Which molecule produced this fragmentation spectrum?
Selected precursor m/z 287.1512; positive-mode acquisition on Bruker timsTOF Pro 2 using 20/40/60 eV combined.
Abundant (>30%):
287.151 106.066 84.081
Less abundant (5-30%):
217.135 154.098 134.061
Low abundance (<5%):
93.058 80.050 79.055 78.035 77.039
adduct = [M+H]+
neutral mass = 286.1430
fragments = 217.135 C13H17N2O+; 154.098 C7H12N3O+; 134.061 C8H8NO+; 106.066 C7H8N+; 84.081 C5H10N+
formula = C15H18N4O2
groups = amide, pyridine, piperidine
smiles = O=C(CCc1ccncc1)N1CCCCC1c1ncon1
